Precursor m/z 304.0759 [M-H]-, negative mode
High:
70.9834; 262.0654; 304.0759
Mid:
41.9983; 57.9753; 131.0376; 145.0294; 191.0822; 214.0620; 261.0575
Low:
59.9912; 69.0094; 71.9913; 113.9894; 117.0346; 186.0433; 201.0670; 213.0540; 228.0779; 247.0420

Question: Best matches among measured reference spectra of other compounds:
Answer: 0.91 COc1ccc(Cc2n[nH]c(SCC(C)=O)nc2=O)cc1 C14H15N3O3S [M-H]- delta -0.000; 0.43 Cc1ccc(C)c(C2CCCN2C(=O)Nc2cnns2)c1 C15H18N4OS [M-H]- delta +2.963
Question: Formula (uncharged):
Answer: C14H15N3O3S
Question: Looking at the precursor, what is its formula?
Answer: C14H14N3O3S-
Question: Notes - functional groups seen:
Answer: amide, thioether, morpholine, furan
Question: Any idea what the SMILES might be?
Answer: O=C(CSc1ccc(-c2ccco2)nn1)N1CCOCC1
Question: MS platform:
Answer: Orbitrap ID-X, MSn scans merged into one pseudo-MS2
Question: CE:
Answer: merged NCE 20/30/40/60
